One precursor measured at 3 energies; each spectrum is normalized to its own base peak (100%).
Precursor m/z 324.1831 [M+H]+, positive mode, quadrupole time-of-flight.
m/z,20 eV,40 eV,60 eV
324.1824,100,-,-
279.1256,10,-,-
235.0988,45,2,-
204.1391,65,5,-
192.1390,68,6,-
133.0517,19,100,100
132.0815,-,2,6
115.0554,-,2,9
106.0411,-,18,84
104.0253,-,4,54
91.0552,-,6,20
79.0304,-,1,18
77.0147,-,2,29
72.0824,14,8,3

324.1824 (C18H22N5O+) rules the low-energy spectrum, and 133.0517 (C6H5N4+) rules the high-energy one.
Question: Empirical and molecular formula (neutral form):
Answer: C18H21N5O
Question: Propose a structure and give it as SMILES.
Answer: c1(NCC2OCCN(CC)C2c2ccccc2)cnc(C#N)cn1
